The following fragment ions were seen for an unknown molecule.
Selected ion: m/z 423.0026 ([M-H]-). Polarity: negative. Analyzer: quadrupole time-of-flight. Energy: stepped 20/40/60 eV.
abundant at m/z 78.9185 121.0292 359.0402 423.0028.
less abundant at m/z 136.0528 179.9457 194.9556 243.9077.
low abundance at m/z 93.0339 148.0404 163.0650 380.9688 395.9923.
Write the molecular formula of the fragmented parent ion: C17H16BrN2O4S-. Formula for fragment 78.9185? Br-. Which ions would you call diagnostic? 78.9185 = bromide. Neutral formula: C17H17BrN2O4S. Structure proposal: COc1ccc(CCNS(=O)(=O)c2cccc(Br)c2C#N)cc1OC. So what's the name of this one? 3-bromo-2-cyano-N-[2-(3,4-dimethoxyphenyl)ethyl]benzene-1-sulfonamide.
